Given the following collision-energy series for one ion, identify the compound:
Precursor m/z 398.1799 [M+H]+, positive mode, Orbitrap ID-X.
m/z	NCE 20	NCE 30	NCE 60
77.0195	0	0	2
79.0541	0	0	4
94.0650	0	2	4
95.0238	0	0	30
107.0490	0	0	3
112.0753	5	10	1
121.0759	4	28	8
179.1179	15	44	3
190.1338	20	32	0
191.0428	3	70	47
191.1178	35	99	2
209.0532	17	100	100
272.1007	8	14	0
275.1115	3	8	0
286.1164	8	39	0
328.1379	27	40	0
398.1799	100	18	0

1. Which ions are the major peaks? 328.1379 C14H17F3N5O+, 286.1164 C13H15F3N3O+, 272.1007 C12H13F3N3O+, 191.1178 C11H15N2O+, 191.0428 C7H6F3N2O+, 190.1338 C11H16N3+, 179.1179 C10H15N2O+, 121.0759 C7H9N2+
2. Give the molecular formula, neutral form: C18H22F3N5O2
3. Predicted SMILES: CC(C)c1nnc(C23CCC2CCN3C(=O)c2ccn(CCC(F)(F)F)n2)o1
